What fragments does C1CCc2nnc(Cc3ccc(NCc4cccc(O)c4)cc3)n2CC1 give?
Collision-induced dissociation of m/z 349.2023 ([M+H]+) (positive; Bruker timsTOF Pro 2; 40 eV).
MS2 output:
- 349.202 | 25 = C21H25N4O+
- 242.153 | 20
- 212.108 | 100 = C14H14NO+
- 150.103 | 23 = C8H12N3+
- 138.103 | 11 = C7H12N3+
- 107.049 | 57 = C7H7O+
- 106.066 | 10 = C7H8N+
- 96.055 | 2 = C4H6N3+
